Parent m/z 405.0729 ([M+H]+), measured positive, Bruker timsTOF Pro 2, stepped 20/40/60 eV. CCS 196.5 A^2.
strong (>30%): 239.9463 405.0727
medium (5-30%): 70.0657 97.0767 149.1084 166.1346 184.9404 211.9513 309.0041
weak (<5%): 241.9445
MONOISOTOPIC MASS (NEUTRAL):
404.0648
Annotated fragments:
309.0041 C13H11BrFN2O+, 239.9463 C9H4BrFNO+, 211.9513 C8H4BrFN+, 97.0767 C5H9N2+, 70.0657 C4H8N+
Write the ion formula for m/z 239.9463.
C9H4BrFNO+
Q: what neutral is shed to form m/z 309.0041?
C5H8N2
Molecular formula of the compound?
C18H18BrFN4O
Annotation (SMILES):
Cc1nn(C)cc1C1CCCN1C(=O)c1cc2c(F)cc(Br)cc2[nH]1
